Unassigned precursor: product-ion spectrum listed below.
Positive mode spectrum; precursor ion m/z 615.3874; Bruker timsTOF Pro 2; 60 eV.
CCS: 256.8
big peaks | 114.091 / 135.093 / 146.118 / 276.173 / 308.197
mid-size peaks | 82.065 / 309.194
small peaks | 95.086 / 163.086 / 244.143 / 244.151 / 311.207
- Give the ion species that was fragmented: [2M+H]+
- Precursor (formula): C32H51N6O6+
- Peak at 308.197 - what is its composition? C16H26N3O3+
- State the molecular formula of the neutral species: C16H25N3O3
- Structure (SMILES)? COCC1CC(OC)CN1C(=O)Cc1n[nH]c2c1CCCC2
